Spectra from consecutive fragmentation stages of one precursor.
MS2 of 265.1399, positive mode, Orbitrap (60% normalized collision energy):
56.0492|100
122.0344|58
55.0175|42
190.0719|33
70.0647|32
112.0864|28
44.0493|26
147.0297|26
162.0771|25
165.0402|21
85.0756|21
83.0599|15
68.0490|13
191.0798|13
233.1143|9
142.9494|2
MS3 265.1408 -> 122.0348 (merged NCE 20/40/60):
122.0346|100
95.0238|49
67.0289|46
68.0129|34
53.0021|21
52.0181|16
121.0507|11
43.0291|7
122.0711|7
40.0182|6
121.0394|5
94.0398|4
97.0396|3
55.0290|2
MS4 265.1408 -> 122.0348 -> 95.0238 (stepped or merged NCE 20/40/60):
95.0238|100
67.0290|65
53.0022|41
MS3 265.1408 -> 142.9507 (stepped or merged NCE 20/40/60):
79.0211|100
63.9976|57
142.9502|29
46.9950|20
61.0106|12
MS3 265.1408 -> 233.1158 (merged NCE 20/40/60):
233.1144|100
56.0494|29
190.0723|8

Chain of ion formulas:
C11H17N6O2+ -(CH4O)-> C10H13N6O+
Note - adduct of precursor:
[M+H]+
Molecular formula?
C11H16N6O2
Which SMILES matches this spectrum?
c1(=O)cc(COC)nc2nc(N3CCNCC3)[nH]n12
